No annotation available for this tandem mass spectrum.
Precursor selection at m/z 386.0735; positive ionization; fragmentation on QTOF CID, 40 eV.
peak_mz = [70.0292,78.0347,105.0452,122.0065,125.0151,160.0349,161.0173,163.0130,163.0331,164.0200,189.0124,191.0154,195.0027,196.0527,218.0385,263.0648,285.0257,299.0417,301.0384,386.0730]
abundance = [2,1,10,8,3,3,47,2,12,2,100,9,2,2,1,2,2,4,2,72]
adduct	[M+H]+
neutral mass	385.0652
precursor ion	C19H17ClN3O2S+
fragments	189.0124 C9H5N2OS+; 163.0331 C8H7N2S+; 161.0173 C8H5N2S+
diagnostic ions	125.0151 = chlorobenzyl
formula	C19H16ClN3O2S
rdbe	13
groups	amide; benzene ring; pyridine; morpholine; thiazole; aryl chloride
smiles	O=C(c1cnc(-c2ccccn2)s1)N1CCOC(c2ccccc2Cl)C1
